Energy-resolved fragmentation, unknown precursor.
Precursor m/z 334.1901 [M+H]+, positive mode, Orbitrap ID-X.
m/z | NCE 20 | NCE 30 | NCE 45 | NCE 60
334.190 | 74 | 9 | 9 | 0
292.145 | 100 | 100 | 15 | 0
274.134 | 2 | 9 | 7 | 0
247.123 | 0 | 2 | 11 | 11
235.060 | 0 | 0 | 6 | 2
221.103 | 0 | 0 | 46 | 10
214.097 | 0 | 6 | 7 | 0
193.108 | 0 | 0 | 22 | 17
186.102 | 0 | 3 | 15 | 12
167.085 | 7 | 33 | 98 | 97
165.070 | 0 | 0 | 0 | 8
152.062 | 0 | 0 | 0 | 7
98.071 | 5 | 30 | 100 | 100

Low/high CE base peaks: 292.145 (C18H18N3O+) / 98.071 (C4H8N3+).
FRAGMENTS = 292.145 C18H18N3O+, 186.102 C11H12N3+, 167.085 C13H11+, 98.071 C4H8N3+
FORMULA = C21H23N3O
SMILES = Cc1cc(NC(=O)C(c2ccccc2)c2ccccc2)n(C(C)C)n1
